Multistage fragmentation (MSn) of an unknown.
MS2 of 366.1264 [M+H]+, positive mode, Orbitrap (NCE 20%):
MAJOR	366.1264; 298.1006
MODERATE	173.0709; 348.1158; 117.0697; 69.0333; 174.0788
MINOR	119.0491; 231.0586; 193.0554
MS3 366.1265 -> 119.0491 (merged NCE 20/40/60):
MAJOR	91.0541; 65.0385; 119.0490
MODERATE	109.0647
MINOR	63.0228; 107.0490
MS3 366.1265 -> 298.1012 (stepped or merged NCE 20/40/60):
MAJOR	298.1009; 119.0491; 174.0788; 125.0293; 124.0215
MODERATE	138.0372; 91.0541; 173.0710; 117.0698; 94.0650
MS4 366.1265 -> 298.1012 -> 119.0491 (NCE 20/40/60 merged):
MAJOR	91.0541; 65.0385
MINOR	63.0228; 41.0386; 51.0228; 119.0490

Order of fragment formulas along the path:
C20H20N3O2S+ -(C4H4O)-> C16H16N3OS+
{"formula": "C20H19N3O2S", "class": "Anilides", "smiles": "Cc1ccccc1-c1nnc(CSc2ccc(NC(=O)C3CC3)cc2)o1", "name": "N-[4-({[5-(2-METHYLPHENYL)-1,3,4-OXADIAZOL-2-YL]METHYL}SULFANYL)PHENYL]CYCLOPROPANECARBOXAMIDE"}
